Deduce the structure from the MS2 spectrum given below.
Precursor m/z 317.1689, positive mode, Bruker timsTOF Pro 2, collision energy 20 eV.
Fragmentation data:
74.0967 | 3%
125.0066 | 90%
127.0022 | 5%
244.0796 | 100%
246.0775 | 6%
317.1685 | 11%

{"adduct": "[M+H]+", "formula": "C18H24N2OS", "smiles": "CCN(CC)C(CNC(=O)c1sccc1C)c1ccccc1", "name": "N-[2-(diethylamino)-2-phenylethyl]-3-methylthiophene-2-carboxamide"}
